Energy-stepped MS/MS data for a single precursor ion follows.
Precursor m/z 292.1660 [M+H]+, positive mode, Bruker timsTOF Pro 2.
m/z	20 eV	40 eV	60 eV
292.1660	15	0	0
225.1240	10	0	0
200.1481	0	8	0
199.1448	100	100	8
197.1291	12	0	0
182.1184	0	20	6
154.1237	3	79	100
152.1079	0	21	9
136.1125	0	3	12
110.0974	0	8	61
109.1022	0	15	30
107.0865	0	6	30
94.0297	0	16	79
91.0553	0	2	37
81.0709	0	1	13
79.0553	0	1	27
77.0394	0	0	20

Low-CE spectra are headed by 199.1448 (C10H19N2O2+); high-CE spectra are headed by 154.1237 (C9H16NO+).
{"fragments": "225.1240 C11H17N2O3+; 199.1448 C10H19N2O2+; 197.1291 C10H17N2O2+; 182.1184 C10H16NO2+; 154.1237 C9H16NO+; 152.1079 C9H14NO+; 136.1125 C9H14N+; 110.0974 C7H12N+", "formula": "C15H21N3O3", "smiles": "NC(=O)C1CCC(C2CCN(C(=O)c3ccc[nH]3)CC2)O1"}
